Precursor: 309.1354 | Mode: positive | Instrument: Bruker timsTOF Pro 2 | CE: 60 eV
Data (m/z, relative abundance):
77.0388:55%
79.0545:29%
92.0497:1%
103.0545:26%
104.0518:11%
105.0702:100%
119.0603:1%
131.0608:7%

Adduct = [M+H]+
Formula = C17H16N4O2
Smiles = C(C)(C(=O)OCc1nnnn1-c1ccccc1)c1ccccc1
